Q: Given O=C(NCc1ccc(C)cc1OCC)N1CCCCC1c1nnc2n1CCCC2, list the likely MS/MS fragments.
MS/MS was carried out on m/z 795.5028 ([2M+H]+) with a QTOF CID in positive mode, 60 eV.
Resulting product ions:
M/Z                       Relative intensity [%]    Annotation
-----------------------------------------------------------------------------
84.0813                   8.7                       C5H10N+
124.0877                  100.0                     C6H10N3+
149.0965                  6.0                       C10H13O+
207.1616                  43.9                      C11H19N4+
233.1410                  4.6                       C12H17N4O+
250.1670                  2.1                       C12H20N5O+
398.2562                  8.4                       C22H32N5O2+
CCS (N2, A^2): 280.1
